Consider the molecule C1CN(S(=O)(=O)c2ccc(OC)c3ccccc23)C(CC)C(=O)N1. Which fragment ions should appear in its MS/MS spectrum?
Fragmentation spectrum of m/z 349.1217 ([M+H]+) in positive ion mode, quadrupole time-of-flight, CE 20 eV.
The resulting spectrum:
weak (≤ 5 %): 349.123 [C17H21N2O4S+]	205.032 [C11H9O2S+]	127.087 [C6H11N2O+]
medium (5–30 %): 173.060	157.065 [C11H9O+]
strong (> 30 %): 321.127 [C16H21N2O3S+]	221.027 [C11H9O3S+]	163.054
